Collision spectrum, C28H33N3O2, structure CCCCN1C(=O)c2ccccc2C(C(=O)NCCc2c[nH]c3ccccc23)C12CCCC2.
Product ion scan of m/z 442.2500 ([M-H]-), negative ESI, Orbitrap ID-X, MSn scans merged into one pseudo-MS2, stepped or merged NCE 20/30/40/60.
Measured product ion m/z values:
m/z интенсивность
256.1692 1.00
160.0397 0.44
303.1121 0.22
183.0807 0.22
41.9982 0.13
185.0705 0.12
442.2477 0.11
157.1016 0.05
116.0502 0.03
181.0651 0.02
